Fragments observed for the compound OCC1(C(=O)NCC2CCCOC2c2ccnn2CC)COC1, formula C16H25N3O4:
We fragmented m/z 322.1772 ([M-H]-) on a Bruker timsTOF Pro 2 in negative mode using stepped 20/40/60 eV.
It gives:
70.030 (0.04) = C3H4NO-
121.078 (0.09) = C7H9N2-
133.077 (0.05) = C8H9N2-
151.088 (0.10) = C8H11N2O-
234.124 (0.07) = C12H16N3O2-
262.157 (0.38) = C14H20N3O2-
292.167 (1.00) = C15H22N3O3-
322.178 (0.29) = C16H24N3O4-
